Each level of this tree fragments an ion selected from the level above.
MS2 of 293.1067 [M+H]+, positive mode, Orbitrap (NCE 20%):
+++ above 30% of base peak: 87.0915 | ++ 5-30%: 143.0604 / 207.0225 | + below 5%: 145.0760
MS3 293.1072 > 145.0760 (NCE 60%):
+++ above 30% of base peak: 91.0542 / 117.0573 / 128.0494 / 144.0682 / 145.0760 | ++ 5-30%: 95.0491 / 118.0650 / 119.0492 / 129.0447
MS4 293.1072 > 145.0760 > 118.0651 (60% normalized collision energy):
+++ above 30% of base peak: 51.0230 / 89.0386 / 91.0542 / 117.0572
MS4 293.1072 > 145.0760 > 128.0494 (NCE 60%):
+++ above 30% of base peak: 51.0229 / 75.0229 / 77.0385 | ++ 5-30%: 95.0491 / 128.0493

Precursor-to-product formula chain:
C13H17N4O2S+ -(C4H8N2O2S)-> C9H9N2+ -(CHN)-> C8H8N+
C13H17N4O2S+ -(C4H8N2O2S)-> C9H9N2+ -(H3N)-> C9H6N+
Based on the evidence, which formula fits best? C13H16N4O2S
Best-matching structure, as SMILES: O=S(=O)(Nc1cccc2cccnc12)N1CCNCC1
